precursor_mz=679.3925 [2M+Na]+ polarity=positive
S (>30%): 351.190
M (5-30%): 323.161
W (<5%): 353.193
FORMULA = C17H24N6O
FRAGMENTS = 351.190 C17H24N6NaO+
NAME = 3-cyclobutyl-1-methyl-N-({5H,6H,7H,8H,9H-[1,2,4]triazolo[4,3-a]azepin-3-yl}methyl)-1H-pyrazole-4-carboxamide
SMILES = Cn1cc(C(=O)NCc2nnc3n2CCCCC3)c(C2CCC2)n1
INSTRUMENT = Bruker timsTOF Pro 2
COLLISION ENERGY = 20/40/60 eV combined
CCS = 265.2
